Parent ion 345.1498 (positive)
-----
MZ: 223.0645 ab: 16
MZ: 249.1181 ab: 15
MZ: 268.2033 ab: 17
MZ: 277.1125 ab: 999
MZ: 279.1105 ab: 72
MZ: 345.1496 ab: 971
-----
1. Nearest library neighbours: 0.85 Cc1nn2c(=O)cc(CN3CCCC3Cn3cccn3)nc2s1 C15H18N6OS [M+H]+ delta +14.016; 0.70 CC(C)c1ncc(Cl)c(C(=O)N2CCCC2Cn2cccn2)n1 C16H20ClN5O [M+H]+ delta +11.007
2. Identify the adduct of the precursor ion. [M+H]+
3. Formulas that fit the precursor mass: C16H20N6OS (+1.7 ppm), C15H24F4O2S (-2.3 ppm), C18H18F2N4O (-6.8 ppm), C8H19ClF2N10O (+7.4 ppm), C15H27F3OS2 (-8.8 ppm); 67 CHNOPSFCl formulas within 10 ppm
4. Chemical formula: C16H20N6OS
5. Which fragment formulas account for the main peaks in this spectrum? 277.1125 C13H17N4OS+
6. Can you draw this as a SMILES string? CCc1nn2c(=O)cc(CN3CCCC3Cn3cccn3)nc2s1
7. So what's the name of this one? 2-ethyl-7-({2-[(1H-pyrazol-1-yl)methyl]pyrrolidin-1-yl}methyl)-5H-[1,3,4]thiadiazolo[3,2-a]pyrimidin-5-one
8. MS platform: Bruker timsTOF Pro 2
9. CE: 20 eV
10. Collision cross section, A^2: 182.0
